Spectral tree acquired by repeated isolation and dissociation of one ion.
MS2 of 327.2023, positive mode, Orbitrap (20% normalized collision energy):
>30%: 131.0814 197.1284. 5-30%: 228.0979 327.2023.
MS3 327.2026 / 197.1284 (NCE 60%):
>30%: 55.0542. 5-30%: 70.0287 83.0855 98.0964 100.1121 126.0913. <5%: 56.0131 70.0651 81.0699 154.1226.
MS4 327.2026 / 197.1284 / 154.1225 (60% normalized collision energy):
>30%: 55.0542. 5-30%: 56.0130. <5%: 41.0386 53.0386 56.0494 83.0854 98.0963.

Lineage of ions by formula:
C15H27N4O4+, minus C5H10N2O2 gives C10H17N2O2+, minus CHNO gives C9H16NO+
1. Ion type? [M+H]+
2. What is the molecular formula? C15H26N4O4
3. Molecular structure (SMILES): NC(=O)C1CN(C(=O)NCCC(=O)N2CCCCCC2)CCO1
